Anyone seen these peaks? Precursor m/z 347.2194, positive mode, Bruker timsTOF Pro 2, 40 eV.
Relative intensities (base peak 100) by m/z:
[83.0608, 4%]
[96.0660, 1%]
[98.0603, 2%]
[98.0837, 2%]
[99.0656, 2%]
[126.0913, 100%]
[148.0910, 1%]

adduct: [M+H]+
formula: C17H26N6O2
smiles: CCN1CCOC(CNC(=O)Cc2ccnn2C)C1c1nccn1C
